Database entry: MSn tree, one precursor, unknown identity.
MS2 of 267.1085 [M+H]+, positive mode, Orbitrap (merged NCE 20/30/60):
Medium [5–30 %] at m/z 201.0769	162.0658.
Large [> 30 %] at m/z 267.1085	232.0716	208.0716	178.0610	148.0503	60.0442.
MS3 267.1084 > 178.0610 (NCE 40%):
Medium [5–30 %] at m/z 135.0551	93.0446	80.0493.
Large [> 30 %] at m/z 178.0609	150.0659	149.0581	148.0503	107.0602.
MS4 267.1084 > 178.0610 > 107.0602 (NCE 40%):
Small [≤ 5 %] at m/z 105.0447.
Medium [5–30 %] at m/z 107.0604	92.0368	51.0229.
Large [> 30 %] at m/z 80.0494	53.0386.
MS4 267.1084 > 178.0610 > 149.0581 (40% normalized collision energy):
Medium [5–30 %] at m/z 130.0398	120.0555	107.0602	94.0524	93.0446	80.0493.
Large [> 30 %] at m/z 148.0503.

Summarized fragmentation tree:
C11H15N4O4+ -(C3H7NO2)-> C8H8N3O2+ -(CHO)-> C7H7N3O+
formula	C11H14N4O4
class	Organoheterocyclic compounds / Pyrrolopyrimidines
smiles	O=c1nc[nH]c2c(C3NC(CO)C(O)C3O)c[nH]c12
name	Forodesine
